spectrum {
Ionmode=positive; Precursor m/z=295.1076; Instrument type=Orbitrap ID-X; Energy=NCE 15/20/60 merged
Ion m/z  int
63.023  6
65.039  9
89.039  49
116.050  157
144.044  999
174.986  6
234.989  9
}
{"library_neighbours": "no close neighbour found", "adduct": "[M+H]+", "neutral_mass": "294.1004", "candidate_formulas": "C17H14N2O3 (-0.4 ppm), C14H18ClF3O (+1.7 ppm), C10H14N8OS (-2.7 ppm), C12H17F3N2OS (-3.6 ppm), C14H15FN2O4 (-4.3 ppm); 20 CHNOPSFCl formulas within 5 ppm", "formula": "C17H14N2O3", "fragments": "144.044 C9H6NO+, 116.050 C8H6N+, 89.039 C7H5+", "rdbe": "12", "class": "Benzenoids > Benzene and substituted derivatives", "smiles": "COC(=O)c1ccccc1NC(=O)c1c[nH]c2ccccc12", "name": "Cephalandole B"}
